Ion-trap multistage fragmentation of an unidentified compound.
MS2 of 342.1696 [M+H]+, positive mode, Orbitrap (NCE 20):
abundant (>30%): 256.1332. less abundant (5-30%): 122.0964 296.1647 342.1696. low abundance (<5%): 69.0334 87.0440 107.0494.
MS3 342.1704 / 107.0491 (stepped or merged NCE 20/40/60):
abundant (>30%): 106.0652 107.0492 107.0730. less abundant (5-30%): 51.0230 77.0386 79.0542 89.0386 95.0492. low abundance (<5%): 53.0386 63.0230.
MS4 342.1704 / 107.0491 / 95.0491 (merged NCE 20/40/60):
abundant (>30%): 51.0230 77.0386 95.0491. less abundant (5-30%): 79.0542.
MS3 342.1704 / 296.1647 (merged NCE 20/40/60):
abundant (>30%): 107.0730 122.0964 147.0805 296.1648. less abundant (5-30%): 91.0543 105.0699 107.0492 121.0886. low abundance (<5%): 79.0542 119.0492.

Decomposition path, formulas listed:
C20H24NO4+, minus C13H17NO3 gives C7H7O+, minus C gives C6H7O+
C20H24NO4+, minus CH2O2 gives C19H22NO2+
1. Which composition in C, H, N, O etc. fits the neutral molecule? C20H23NO4
2. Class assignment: Benzene and substituted derivatives / Phenoxyacetic acid derivatives
3. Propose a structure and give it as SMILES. Cc1cc(C)cc(NC(=O)Cc2ccc(OC(C)(C)C(=O)O)cc2)c1
4. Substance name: Efaproxiral
